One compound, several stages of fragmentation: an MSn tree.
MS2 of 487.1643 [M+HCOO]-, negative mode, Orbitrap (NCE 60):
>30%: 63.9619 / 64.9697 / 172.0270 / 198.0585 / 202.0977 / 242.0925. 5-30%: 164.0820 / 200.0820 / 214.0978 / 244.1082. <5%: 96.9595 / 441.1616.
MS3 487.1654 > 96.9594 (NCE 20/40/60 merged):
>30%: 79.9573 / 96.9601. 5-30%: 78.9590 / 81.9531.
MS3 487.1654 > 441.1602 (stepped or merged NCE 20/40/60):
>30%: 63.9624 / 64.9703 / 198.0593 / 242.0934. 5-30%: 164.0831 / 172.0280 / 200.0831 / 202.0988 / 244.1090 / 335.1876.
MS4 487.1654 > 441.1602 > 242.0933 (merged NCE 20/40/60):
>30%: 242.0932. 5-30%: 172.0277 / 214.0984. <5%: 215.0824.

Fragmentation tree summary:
C23H27N4O6S- -(CH2O2)-> C22H25N4O4S- -(C9H13NO2S)-> C13H12N3O2-
FORMULA: C22H26N4O4S
SMILES: [nH]1ncc(C(=O)N2CCCC2)c1-c1cc(S(=O)(=O)NCCCc2ccccc2)c(C)o1
NAME: 2-METHYL-N-(3-PHENYLPROPYL)-5-[4-(PYRROLIDINE-1-CARBONYL)-1H-PYRAZOL-5-YL]FURAN-3-SULFONAMIDE
